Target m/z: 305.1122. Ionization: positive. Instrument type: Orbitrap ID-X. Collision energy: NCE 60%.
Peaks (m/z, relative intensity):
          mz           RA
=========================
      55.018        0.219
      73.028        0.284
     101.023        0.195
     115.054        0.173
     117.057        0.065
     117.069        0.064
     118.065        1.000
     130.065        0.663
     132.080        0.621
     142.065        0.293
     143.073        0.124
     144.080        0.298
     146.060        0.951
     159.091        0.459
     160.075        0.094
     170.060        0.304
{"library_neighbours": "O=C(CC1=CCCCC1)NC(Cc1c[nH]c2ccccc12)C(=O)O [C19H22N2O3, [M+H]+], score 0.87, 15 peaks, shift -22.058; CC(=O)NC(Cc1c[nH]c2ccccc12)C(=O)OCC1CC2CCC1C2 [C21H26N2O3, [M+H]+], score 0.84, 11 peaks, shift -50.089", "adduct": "[M+H]+", "candidate_formulas": "C9H17N6O4P (+0.1 ppm), C8H19ClF2N6S (+0.2 ppm), C13H18F2N2O2S (-2.6 ppm), C15H16N2O5 (-3.3 ppm), C9H21ClN2O7 (+3.9 ppm); 22 CHNOPSFCl formulas within 5 ppm", "formula": "C15H16N2O5", "class": "Amino acids, peptides, and analogues", "np_class": "Amino acids and Peptides > Small peptides", "smiles": "O=C(O)CCC(=O)NC(Cc1c[nH]c2ccccc12)C(=O)O", "name": "N-(3-carboxypropanoyl)tryptophan", "reported_from": "Glycine max"}
